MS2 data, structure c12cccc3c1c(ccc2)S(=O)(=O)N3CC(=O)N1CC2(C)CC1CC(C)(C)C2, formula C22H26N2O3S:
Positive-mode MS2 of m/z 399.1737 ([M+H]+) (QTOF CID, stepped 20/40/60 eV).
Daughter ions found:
**high** 218.028 [C11H8NO2S+]	399.176 [C22H27N2O3S+]
**mid** 81.070 [C6H9+]	95.086 [C7H11+]	127.055 [C10H7+]	137.133 [C10H17+]	154.066 [C11H8N+]	173.030 [C10H7NS+]	263.050	275.050
